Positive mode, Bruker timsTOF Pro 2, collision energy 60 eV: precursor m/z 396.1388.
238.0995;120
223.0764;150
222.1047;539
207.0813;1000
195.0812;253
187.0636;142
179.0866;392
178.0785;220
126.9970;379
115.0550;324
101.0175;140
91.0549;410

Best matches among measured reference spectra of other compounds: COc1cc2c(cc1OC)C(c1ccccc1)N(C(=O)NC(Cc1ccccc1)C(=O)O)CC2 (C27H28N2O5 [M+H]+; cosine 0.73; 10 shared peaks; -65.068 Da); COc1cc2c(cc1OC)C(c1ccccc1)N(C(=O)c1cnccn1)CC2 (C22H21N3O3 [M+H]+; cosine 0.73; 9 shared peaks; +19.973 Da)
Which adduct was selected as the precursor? [M+H]+
Calc. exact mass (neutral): 395.1304
Give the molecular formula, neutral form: C21H21N3O3S
Elemental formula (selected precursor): C21H22N3O3S+
Characteristic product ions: 91.0549 = benzyl/tropylium
Which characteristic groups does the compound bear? methoxy; urea; benzene ring; thiazole
SMILES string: COc1cc2c(cc1OC)C(c1ccccc1)N(C(=O)Nc1nccs1)CC2
